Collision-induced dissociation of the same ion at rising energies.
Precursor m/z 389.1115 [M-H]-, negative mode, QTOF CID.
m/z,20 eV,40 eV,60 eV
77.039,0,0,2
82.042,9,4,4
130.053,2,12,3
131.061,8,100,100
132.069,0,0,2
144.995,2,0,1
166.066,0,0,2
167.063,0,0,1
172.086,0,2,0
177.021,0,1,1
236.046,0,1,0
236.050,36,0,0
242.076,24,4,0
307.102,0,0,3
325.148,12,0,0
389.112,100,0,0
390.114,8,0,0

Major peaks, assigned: 236.050 C10H10N3O2S-. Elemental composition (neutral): C18H22N4O2S2. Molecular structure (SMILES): Cc1nnc(S(=O)(=O)Cc2csc(C(C)(C)C)n2)n1Cc1ccccc1.
